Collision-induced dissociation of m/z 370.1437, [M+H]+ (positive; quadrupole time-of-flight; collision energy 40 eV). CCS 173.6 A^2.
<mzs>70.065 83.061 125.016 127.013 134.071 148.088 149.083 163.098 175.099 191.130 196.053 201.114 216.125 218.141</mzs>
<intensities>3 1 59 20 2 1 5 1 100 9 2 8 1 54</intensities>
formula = C19H20ClN5O
smiles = Cc1nnc(N2CCN(C(=O)Cc3ccccc3Cl)CC2)c(C#N)c1C
